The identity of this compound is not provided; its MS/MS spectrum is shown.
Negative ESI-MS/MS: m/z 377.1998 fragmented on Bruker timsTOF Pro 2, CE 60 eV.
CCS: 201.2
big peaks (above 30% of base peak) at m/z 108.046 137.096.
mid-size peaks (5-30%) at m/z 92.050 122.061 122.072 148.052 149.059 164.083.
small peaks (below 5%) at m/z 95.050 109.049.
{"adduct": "[M-H]-", "neutral_mass": "378.2056", "precursor_ion": "C22H25N4O2-", "fragments": "164.083 C8H10N3O-; 122.061 C7H8NO-; 108.046 C6H6NO-; 92.050 C6H6N-", "formula": "C22H26N4O2", "smiles": "Cc1ccn(CC(=O)Nc2cc(C(C)(C)C)nn2Cc2ccccc2)c(=O)c1", "name": "N-(1-benzyl-3-tert-butyl-1H-pyrazol-5-yl)-2-(4-methyl-2-oxo-1,2-dihydropyridin-1-yl)acetamide"}
